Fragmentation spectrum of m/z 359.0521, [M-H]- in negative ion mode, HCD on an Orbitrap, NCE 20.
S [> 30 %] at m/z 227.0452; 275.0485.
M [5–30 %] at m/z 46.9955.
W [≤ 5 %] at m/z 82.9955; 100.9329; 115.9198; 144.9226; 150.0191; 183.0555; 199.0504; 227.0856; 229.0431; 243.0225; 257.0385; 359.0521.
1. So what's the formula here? C17H16N2O3S2
2. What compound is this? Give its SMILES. CSc1ncccc1C(=O)NCC(O)(c1ccoc1)c1cccs1
